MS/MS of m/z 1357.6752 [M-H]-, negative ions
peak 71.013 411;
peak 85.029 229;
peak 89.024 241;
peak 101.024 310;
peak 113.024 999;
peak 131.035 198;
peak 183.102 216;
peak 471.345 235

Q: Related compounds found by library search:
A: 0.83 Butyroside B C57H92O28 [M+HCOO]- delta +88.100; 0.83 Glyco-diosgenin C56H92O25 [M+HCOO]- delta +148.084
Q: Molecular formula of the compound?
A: C67H106O28
Q: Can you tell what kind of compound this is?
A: Terpene glycosides
Q: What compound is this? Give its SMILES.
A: C=CC(C)(O)CCC=C(C)C(=O)OC1CC2(C(=O)O)CCC3(C)C(=CCC4C5(C)CCC(OC6OC(COC7OCC(O)C(O)C7O)C(O)C(OC7OCC(O)C(O)C7O)C6OC6OC(CO)C(O)C(O)C6OC6OCC(O)C(O)C6O)C(C)(C)C5CCC43C)C2CC1(C)C
Q: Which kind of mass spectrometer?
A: Orbitrap ID-X
Q: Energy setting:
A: NCE 45%
